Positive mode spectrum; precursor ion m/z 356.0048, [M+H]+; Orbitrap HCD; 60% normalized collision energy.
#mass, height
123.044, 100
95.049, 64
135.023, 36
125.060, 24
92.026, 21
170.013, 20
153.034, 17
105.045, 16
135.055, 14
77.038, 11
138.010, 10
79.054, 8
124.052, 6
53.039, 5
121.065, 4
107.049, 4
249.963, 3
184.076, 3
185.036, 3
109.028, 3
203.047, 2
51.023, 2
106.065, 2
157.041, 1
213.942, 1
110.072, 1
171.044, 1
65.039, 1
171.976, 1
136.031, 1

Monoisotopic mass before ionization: 354.9973. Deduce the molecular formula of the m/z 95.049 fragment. C6H7O+. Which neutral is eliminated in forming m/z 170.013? C7H9BrN. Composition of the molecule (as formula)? C14H15BrNO3P. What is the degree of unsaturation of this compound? 8. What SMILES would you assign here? c1ccc(NP(C)(=O)Oc2ccc(OC)cc2)cc1Br.
